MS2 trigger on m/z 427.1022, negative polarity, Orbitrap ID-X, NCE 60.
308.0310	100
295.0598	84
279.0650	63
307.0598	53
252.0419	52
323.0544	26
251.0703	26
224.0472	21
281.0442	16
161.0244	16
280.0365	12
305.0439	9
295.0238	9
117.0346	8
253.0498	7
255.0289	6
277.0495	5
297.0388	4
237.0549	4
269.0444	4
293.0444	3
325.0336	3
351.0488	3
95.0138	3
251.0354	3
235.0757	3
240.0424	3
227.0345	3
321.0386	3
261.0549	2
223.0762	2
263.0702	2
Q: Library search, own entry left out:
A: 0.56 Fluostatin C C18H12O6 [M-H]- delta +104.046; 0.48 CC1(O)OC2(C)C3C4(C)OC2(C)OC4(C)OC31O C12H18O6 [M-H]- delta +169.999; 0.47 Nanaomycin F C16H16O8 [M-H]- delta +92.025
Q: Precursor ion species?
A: [M-H]-
Q: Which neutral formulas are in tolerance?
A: C16H13FN10O4 (-2.5 ppm), C17H22FN4O4PS (+2.7 ppm), C22H20O9 (-2.9 ppm), C18H24N2O6S2 (+4.4 ppm); 139 CHNOPSFCl formulas within 5 ppm
Q: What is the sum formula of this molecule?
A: C22H20O9
Q: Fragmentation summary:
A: 308.0310 C17H8O6-; 295.0598 C17H11O5-; 279.0650 C17H11O4-
Q: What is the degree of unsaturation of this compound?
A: 13
Q: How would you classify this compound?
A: Organoheterocyclic compounds > Benzopyrans > 1-benzopyrans
Q: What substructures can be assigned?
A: phenol, alcohol, benzene ring
Q: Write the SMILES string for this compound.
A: CC(C)(O)CC(O)c1ccc(O)c2c(=O)c3c(O)c4c(cc3oc12)OC1OC=CC41O
